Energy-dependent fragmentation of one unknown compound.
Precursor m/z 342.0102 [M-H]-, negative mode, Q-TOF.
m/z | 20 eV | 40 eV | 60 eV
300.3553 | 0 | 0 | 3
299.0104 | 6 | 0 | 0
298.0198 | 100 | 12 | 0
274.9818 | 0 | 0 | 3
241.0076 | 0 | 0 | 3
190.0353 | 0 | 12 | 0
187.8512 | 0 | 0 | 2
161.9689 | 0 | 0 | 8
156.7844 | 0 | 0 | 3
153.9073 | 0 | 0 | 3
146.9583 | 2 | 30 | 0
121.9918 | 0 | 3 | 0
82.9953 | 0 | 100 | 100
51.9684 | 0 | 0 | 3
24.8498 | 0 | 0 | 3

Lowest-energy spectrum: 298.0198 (C12H12NO4S2-) on top. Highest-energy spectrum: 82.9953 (C4H3S-) on top.
Question: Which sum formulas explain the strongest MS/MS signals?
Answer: 298.0198 C12H12NO4S2-, 146.9583 C4H3O2S2-, 82.9953 C4H3S-
Question: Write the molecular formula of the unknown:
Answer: C13H13NO6S2
Question: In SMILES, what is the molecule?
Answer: O=C(O)c1cc(S(=O)(=O)N2CCOCC2c2ccco2)cs1
Question: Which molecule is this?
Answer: 4-{[3-(furan-2-yl)morpholin-4-yl]sulfonyl}thiophene-2-carboxylic acid
